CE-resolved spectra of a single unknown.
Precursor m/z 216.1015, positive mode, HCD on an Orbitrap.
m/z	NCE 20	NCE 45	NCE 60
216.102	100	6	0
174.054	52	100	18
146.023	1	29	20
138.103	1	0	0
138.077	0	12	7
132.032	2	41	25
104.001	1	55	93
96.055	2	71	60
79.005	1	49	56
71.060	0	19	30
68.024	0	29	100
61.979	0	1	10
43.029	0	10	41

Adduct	[M+H]+
Fragments	174.054 C5H9ClN5+, 146.023 C3H5ClN5+, 138.077 C5H8N5+
Formula	C8H14ClN5
Name	atrazine
Smiles	CC(C)Nc1nc(Cl)nc(NCC)n1
